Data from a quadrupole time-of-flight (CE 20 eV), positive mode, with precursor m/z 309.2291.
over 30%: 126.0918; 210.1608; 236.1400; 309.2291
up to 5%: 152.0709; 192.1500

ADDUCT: [M+H]+
CANDIDATE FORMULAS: C16H28N4O2 (+1.9 ppm), C15H33ClN2O2 (-4.0 ppm), C11H29ClN8 (+4.7 ppm), C9H25FN10O (+6.9 ppm), C11H26F2N8 (-9.8 ppm); 11 CHNOPSFCl formulas within 10 ppm
FORMULA: C16H28N4O2
FRAGMENTS: 236.1400 C12H18N3O2+; 210.1608 C11H20N3O+; 126.0918 C7H12NO+
SMILES: CC(C)CNC(=O)N1CCCC(CC(=O)NCC(C)C#N)C1
